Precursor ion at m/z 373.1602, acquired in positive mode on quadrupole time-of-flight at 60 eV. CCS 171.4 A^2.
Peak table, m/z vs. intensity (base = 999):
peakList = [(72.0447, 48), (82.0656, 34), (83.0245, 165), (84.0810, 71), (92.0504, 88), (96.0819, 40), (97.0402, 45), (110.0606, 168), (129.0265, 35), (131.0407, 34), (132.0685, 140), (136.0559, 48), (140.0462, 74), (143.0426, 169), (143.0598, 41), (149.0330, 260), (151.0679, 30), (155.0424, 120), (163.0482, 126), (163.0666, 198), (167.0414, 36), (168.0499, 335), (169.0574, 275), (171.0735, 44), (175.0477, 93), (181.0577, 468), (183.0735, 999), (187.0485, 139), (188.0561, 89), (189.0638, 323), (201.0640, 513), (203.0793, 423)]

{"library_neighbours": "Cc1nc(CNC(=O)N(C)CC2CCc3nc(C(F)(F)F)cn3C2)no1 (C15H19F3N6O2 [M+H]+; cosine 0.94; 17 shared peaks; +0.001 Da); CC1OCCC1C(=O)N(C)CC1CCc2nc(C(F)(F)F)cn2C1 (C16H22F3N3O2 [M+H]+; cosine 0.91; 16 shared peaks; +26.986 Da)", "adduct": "[M+H]+", "candidate_formulas": "C15H19F3N6O2 (+2.1 ppm), C14H29O9P (-5.4 ppm), C16H33ClO3S2 (-8.2 ppm); 96 CHNOPSFCl formulas within 10 ppm", "formula": "C15H19F3N6O2", "precursor_ion": "C15H20F3N6O2+", "rdbe": "8", "groups": "urea, imidazole, trifluoromethyl", "smiles": "Cc1noc(CNC(=O)N(C)CC2CCc3nc(C(F)(F)F)cn3C2)n1"}
